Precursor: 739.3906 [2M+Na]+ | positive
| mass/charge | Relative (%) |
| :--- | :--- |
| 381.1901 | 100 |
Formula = C19H26N4O3
Instrument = Bruker timsTOF Pro 2
Collision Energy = stepped 20/40/60 eV
Ccs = 264.4
